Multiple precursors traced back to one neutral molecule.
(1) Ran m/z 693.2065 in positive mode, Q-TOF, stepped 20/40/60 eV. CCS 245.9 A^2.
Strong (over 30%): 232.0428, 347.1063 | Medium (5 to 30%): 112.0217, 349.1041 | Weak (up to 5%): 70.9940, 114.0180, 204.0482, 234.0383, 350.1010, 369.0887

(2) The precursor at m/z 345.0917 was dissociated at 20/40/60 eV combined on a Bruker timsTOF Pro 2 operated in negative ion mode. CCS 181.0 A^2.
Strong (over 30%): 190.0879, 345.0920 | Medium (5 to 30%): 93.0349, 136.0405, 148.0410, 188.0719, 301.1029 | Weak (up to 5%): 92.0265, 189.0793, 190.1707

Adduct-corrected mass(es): 346.0996 from 693.2065 as [2M+H]+; 346.0990 from 345.0917 as [M-H]-.
1. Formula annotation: C17H18N2O4S
2. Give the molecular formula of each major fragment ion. from the [M-H]- precursor, 301.1029 C16H17N2O2S-, 190.0879 C11H12NO2-, 188.0719 C11H10NO2-, 148.0410 C8H6NO2-, 136.0405 C7H6NO2-
3. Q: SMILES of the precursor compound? Cc1nc(COc2cccc(C(=O)N3CCC(C(=O)O)C3)c2)cs1
